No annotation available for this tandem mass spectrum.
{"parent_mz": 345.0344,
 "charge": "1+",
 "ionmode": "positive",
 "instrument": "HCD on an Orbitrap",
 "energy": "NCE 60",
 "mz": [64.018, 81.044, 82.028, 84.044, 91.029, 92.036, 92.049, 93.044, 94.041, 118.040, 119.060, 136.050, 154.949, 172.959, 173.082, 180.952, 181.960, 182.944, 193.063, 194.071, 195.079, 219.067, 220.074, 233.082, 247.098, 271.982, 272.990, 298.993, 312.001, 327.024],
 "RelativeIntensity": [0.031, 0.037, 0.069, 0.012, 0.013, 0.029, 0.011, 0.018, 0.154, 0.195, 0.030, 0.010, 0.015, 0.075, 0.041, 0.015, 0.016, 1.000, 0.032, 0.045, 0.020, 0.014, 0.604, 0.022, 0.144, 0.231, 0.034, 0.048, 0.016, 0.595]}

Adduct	[M+H]+
Fragments	327.024 C15H12BrN4+; 220.074 C13H8N4+; 182.944 C7H4BrO+
Formula	C15H13BrN4O
Rdbe	11
Name	2-BROMO-N-{2-ETHYL-[1,2,4]TRIAZOLO[1,5-A]PYRIDIN-8-YL}BENZAMIDE
Smiles	CCc1nc2c(NC(=O)c3ccccc3Br)cccn2n1
